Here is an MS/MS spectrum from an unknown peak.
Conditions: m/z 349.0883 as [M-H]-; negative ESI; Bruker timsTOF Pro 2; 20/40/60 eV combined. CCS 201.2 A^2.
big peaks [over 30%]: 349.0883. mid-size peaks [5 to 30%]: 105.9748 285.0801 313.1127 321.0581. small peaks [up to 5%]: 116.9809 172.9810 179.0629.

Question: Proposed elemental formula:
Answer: C16H19ClN4OS
Question: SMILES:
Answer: C1CN(C(=O)c2c[nH]nc2-c2ccc(Cl)s2)CCN1C1CCC1
